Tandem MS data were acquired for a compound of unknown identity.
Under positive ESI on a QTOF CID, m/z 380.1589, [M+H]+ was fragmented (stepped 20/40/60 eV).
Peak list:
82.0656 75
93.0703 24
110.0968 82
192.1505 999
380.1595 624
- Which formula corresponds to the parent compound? C19H20F3N3O2
- Putative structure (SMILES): Cn1nccc1C1CC2CCC(C1)N2C(=O)c1ccc(C(F)(F)F)cc1O
- Identity: 2-[3-(1-methyl-1H-pyrazol-5-yl)-8-azabicyclo[3.2.1]octane-8-carbonyl]-5-(trifluoromethyl)phenol
